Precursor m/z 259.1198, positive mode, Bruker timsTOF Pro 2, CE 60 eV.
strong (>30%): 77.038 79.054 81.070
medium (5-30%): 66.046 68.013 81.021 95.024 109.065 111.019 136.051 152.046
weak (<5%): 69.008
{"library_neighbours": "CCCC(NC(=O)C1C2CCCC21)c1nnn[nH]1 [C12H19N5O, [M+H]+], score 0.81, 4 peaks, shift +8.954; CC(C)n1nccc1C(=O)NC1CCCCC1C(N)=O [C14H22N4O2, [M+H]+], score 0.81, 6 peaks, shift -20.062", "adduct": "[M+H]+", "formula": "C13H14N4O2", "precursor_ion": "C13H15N4O2+", "fragments": "95.024 C4H3N2O+, 81.070 C6H9+, 79.054 C6H7+, 69.008 C2HN2O+, 66.046 C5H6+", "rdbe": "9", "smiles": "c1(C2C3CCCC32)nc(-c2cc(OC)ncn2)no1"}
